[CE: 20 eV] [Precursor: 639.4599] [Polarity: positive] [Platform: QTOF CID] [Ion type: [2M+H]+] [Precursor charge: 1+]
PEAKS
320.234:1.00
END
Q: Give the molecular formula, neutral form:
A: C18H29N3O2
Q: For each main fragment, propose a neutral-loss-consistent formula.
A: 320.234 C18H30N3O2+
